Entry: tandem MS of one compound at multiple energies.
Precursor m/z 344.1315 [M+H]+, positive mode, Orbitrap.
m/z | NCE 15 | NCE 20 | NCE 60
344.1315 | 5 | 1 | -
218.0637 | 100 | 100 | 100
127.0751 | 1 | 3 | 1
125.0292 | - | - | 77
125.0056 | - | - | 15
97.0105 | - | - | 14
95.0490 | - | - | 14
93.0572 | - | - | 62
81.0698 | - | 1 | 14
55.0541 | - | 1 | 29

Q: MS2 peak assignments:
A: 218.0637 C12H12NOS+, 125.0292 C6H7NS+, 125.0056 C6H5OS+, 95.0490 C6H7O+, 81.0698 C6H9+, 55.0541 C4H7+
Q: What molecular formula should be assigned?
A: C19H21NO3S
Q: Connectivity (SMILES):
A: CC1CC(C(=O)N=S(=O)(c2ccccc2)c2ccccc2)CCO1
